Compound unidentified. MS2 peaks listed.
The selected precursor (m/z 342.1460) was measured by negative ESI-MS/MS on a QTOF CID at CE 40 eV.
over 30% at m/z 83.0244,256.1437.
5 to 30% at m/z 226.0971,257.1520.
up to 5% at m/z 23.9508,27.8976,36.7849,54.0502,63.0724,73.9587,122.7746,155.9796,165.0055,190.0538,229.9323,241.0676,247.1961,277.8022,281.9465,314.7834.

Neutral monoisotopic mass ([M-H]-): 342.1460 + 1.0073 = 343.1533 Da
Formula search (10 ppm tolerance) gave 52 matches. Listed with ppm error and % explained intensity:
C18H21N3O4 +0.2 ppm, 93%
C12H22N7O3P +3.2 ppm, 93%
C11H18FN9O3 +4.7 ppm, 93%
C16H18FN7O -7.0 ppm, 93%
C11H26N3O7P +7.1 ppm, 93%
Rather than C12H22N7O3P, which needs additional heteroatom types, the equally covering C18H21N3O4 is selected (+0.2 ppm, RDBE 10).
The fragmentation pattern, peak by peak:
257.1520 C15H19N3O-, loss of C3HO3
256.1437 C15H18N3O-, loss of C3H2O3
226.0971 C13H12N3O-, loss of C5H8O3
83.0244 C3H3N2O-, loss of C15H17NO3
Verdict: Cc1nc(-c2cccc(C(=O)N3CCCCC3CCC(=O)O)c2)no1 (formula C18H21N3O4).
